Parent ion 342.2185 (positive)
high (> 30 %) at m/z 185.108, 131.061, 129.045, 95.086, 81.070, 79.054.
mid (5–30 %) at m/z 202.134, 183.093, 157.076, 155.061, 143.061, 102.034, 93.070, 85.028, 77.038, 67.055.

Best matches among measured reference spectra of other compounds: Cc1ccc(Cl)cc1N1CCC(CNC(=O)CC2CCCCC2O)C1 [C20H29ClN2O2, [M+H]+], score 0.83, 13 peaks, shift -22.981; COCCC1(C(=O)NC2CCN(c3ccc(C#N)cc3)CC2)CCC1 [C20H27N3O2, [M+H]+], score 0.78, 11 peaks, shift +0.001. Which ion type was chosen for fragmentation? [M+H]+. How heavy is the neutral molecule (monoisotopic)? 341.2103. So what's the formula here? C20H27N3O2. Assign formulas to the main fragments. 131.061 C8H7N2+; 129.045 C8H5N2+; 95.086 C7H11+; 81.070 C6H9+; 79.054 C6H7+. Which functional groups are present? amide; aniline nitrogen; nitrile; benzene ring; piperidine. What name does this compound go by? N-[1-(4-cyanophenyl)piperidin-4-yl]-3-(5-methyloxolan-2-yl)propanamide. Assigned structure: CC1CCC(CCC(=O)NC2CCN(c3ccc(C#N)cc3)CC2)O1. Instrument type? Bruker timsTOF Pro 2. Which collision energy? 60 eV. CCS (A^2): 189.0.
